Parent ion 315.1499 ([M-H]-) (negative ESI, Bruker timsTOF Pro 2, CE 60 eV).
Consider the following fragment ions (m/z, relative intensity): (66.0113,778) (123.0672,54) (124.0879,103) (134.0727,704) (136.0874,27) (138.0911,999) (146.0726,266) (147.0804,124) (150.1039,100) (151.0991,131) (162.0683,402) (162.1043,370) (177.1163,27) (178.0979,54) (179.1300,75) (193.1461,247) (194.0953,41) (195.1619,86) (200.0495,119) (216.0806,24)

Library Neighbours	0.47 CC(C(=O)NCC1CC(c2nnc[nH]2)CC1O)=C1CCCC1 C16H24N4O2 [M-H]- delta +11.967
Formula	C13H24N4O3S
Smiles	CC(C(=O)NCC(C)C)S(=O)(=O)c1nc(C(C)(C)C)n[nH]1
